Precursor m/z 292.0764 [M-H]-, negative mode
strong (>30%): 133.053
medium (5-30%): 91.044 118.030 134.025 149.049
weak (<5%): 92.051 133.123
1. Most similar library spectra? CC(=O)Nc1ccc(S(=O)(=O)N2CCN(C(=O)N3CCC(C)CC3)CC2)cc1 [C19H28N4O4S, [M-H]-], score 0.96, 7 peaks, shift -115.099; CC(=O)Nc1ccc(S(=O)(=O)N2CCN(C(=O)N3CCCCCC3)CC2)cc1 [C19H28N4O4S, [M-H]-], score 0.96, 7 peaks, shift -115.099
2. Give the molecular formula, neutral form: C13H15N3O3S
3. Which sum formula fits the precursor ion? C13H14N3O3S-
4. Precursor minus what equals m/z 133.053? C5H7N2O2S
5. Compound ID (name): N-{4-[(cyanomethyl)(cyclopropyl)sulfamoyl]phenyl}acetamide
6. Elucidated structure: CC(=O)Nc1ccc(S(=O)(=O)N(CC#N)C2CC2)cc1
7. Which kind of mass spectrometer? Bruker timsTOF Pro 2
8. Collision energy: 40 eV
9. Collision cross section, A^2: 165.5
